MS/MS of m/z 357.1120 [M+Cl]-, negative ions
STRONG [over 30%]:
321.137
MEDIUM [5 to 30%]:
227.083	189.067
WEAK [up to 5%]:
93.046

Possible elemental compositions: C10H19F5N4O2 (-0.7 ppm), C18H18N4O2 (-1.2 ppm), C10H20ClFN8O (-2.1 ppm), C12H23ClF4N2O (-2.8 ppm), C17H22O6 (+3.0 ppm); 20 CHNOPSFCl formulas within 5 ppm
State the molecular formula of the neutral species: C18H18N4O2
What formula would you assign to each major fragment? 321.137 C18H17N4O2-; 227.083 C13H11N2O2-; 189.067 C10H9N2O2-; 93.046 C5H5N2-
Proposed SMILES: c1ccnc(N2CC(NC(=O)c3cc4ccc(OC)cc4[nH]3)C2)c1
Which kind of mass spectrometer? Orbitrap ID-X
CE: NCE 20
